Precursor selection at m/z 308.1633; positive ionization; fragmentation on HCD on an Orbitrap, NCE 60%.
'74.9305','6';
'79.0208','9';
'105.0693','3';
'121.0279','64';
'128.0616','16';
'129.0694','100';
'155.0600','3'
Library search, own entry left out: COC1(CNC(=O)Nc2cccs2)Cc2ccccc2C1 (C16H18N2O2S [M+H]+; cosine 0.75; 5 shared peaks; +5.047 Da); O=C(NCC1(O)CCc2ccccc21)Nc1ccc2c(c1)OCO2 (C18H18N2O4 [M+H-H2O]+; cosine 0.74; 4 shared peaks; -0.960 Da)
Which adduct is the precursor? [M+H-H2O]+
Candidate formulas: C10H21F2N7O3 (-2.5 ppm), C20H23NO3 (-3.7 ppm), C16H19N7O (+4.6 ppm), C12H25ClFN5O2 (-4.6 ppm); 16 CHNOPSFCl formulas within 5 ppm
Molecular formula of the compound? C20H23NO3
Product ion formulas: 129.0694 C10H9+; 128.0616 C10H8+; 121.0279 C7H5O2+
Give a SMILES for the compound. CC(C)Oc1ccc(C(=O)NCC2(O)Cc3ccccc3C2)cc1
